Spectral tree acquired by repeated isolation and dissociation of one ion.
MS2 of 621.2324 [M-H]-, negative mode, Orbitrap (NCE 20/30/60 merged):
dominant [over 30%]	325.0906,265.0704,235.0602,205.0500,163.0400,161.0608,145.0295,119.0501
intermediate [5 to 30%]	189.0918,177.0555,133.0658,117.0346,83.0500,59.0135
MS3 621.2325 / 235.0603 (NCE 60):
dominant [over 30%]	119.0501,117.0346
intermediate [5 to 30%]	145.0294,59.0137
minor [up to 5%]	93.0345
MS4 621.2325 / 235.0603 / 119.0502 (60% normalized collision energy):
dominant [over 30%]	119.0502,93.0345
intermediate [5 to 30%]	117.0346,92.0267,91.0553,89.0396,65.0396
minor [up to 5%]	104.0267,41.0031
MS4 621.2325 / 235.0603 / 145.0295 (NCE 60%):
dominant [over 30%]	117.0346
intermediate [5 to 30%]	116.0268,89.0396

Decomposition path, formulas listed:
C34H37O11-, minus C22H26O6 gives C12H11O5-, minus C4H4O4 gives C8H7O-
C34H37O11-, minus C22H26O6 gives C12H11O5-, minus C3H6O3 gives C9H5O2-
formula: C34H38O11
smiles: O=C(CCc1ccc(O)cc1)CC(CCc1ccc(O)cc1)OC1OC(COC(=O)C=Cc2ccc(O)cc2)C(O)C(O)C1O
